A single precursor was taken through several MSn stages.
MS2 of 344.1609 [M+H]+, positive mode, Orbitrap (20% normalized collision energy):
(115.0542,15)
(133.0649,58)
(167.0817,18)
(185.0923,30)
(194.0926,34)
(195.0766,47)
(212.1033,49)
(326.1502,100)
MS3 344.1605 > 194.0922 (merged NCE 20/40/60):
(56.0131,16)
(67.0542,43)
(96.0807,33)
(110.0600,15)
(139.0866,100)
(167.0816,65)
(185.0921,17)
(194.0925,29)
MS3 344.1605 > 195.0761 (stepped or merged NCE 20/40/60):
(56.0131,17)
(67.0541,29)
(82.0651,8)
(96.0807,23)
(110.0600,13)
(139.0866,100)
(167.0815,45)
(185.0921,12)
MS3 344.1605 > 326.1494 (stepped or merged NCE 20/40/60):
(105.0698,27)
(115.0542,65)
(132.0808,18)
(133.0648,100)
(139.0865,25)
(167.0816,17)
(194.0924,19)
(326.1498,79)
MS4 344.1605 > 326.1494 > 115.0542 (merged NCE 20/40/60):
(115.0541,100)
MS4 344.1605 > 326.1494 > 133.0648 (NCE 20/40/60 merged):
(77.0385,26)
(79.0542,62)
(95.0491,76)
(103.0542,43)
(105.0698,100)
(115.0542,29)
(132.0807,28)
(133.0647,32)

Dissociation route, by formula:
C18H22N3O4+ -(C9H10O2)-> C9H12N3O2+
C18H22N3O4+ -(C9H11NO)-> C9H11N2O3+
C18H22N3O4+ -(H2O)-> C18H20N3O3+ -(C9H13N3O3)-> C9H7+
C18H22N3O4+ -(H2O)-> C18H20N3O3+ -(C9H11N3O2)-> C9H9O+
1. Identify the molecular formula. C18H21N3O4
2. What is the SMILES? O=C(CN1C(=O)NC2(CCCC2)C1=O)NC1c2ccccc2CC1O
